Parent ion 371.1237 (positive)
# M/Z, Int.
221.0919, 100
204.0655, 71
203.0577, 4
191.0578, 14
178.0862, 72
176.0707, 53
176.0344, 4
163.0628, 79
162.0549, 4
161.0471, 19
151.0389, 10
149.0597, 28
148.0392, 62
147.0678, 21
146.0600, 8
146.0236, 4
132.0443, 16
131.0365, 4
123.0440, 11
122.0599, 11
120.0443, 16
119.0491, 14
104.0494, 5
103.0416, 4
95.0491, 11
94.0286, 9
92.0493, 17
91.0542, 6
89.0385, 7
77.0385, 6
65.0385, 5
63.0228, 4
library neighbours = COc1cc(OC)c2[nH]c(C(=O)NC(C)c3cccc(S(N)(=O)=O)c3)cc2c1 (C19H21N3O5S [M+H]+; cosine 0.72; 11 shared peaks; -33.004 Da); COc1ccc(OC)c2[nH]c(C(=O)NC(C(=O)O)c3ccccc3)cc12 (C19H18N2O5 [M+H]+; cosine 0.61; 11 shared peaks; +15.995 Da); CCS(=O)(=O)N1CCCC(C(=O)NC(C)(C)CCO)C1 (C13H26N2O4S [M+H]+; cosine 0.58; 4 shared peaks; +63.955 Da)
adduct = [M+H]+
formula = C19H18N2O6
precursor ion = C19H19N2O6+
rdbe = 12
class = Carboxylic acids and derivatives
smiles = COc1ccc(OC)c2[nH]c(C(=O)NC(C(=O)O)c3ccc(O)cc3)cc12
instrument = Orbitrap ID-X, MSn scans merged into one pseudo-MS2
collision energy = merged NCE 15/20/40/60
